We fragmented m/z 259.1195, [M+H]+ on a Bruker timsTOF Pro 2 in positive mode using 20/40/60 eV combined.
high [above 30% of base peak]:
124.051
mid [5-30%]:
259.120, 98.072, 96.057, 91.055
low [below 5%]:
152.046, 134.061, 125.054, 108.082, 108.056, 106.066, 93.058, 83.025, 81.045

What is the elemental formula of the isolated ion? C13H15N4O2+. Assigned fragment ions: 124.051 C5H6N3O+; 108.082 C7H10N+; 98.072 C4H8N3+; 96.057 C4H6N3+; 91.055 C7H7+. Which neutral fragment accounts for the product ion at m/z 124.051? C8H9NO. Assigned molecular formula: C13H14N4O2. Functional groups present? amide, benzene ring, pyrazole. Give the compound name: N-(1-methyl-1H-pyrazol-3-yl)-N'-(3-methylphenyl)ethanediamide. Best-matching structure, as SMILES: Cc1cccc(NC(=O)C(=O)Nc2ccn(C)n2)c1.
